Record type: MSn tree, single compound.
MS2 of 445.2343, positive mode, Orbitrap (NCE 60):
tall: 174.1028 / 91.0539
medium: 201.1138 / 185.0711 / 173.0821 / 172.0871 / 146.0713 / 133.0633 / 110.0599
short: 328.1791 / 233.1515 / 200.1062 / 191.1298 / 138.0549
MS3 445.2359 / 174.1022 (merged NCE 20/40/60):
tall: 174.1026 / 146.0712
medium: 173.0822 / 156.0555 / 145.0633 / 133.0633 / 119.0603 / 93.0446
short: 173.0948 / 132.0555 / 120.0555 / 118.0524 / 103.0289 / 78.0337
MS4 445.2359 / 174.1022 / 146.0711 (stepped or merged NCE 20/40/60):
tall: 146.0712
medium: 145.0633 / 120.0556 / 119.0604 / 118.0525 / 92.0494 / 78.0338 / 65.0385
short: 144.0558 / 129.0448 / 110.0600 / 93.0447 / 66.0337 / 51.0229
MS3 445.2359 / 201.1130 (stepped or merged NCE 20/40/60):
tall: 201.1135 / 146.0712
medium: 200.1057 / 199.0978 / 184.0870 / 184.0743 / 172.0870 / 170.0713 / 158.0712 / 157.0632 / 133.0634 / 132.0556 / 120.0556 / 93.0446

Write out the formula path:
C25H29N6O2+, minus C15H17N3O2 gives C10H12N3+, minus C2H4 gives C8H8N3+
C25H29N6O2+, minus C14H16N2O2 gives C11H13N4+
1. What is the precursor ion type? [M+H]+
2. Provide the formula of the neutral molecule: C25H28N6O2
3. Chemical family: Piperidines
4. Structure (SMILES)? Cc1noc(C)c1CC(=O)N1CCCC2(C1)Nc1cccnc1N=C2NCc1ccccc1
